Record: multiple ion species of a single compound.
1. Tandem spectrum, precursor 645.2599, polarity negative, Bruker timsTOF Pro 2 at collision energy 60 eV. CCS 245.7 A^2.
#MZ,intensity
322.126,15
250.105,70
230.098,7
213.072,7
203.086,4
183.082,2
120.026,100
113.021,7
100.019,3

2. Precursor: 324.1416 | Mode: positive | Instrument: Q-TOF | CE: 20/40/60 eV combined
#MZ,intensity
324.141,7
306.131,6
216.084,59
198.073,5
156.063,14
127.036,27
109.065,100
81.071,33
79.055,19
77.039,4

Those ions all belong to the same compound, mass 323.1336 from 645.2599 as [2M-H]-, 323.1343 from 324.1416 as [M+H]+.
Question: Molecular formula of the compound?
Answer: C17H19F2NO3
Question: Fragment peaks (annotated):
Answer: from the [2M-H]- precursor, 322.126 C17H18F2NO3-; 250.105 C14H14F2NO-; 230.098 C14H13FNO-; 213.072 C14H10FO-; 120.026 C7H3FN-
Question: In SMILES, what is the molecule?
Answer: O=C(O)CCN(Cc1cccc(F)c1F)C(=O)C1C2CCCC21
